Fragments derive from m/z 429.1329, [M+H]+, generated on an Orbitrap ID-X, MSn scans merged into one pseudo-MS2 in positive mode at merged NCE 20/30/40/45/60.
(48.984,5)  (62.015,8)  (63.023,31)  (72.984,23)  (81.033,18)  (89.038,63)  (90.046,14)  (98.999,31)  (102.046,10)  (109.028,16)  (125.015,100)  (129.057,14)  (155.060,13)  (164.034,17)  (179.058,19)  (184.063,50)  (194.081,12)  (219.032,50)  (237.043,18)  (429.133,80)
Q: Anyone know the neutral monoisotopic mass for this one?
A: 428.1251
Q: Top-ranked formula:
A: C21H21ClN4O4
Q: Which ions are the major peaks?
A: 219.032 C11H8ClN2O+, 125.015 C7H6Cl+, 89.038 C7H5+
Q: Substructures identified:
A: amide; methoxy; benzene ring; pyrazole; aryl chloride
Q: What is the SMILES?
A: c1(C=NNC(=O)c2ccn(Cc3ccc(Cl)cc3)n2)ccc(OC)c(OC)c1OC
